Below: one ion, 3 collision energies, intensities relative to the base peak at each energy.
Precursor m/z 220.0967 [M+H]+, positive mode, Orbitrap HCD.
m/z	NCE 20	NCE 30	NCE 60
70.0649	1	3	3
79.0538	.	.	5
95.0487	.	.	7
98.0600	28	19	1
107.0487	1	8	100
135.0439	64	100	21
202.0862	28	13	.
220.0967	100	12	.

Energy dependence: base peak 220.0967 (C12H14NO3+) at low CE -> 107.0487 (C7H7O+) at high CE.
So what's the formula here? C12H13NO3
What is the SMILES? O=C(O)c1ccc(CN2CCCC2=O)cc1
